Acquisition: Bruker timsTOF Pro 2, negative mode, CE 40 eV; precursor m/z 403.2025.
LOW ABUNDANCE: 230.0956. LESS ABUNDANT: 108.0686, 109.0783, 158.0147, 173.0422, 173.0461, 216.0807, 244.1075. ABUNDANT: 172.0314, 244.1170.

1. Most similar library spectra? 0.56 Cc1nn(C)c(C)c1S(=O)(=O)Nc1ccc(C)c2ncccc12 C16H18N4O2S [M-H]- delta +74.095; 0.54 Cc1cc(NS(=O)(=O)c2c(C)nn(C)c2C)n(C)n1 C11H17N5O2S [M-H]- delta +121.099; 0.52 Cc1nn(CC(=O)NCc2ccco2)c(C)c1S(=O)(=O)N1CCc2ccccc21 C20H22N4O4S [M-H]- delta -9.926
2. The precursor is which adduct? [M+HCOO]-
3. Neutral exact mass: 358.2039
4. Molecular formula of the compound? C16H30N4O3S
5. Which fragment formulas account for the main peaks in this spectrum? 230.0956 C9H16N3O2S-, 216.0807 C8H14N3O2S-, 172.0314 C6H8N2O2S-, 109.0783 C6H9N2-
6. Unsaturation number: 4
7. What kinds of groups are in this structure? amide, sulfonamide, pyrazole
8. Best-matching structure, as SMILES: CCN(CC)S(=O)(=O)c1c(C)nn(CC(=O)NC(C)(C)CC)c1C
9. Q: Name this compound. 2-[4-(diethylsulfamoyl)-3,5-dimethyl-1H-pyrazol-1-yl]-N-(2-methylbutan-2-yl)acetamide
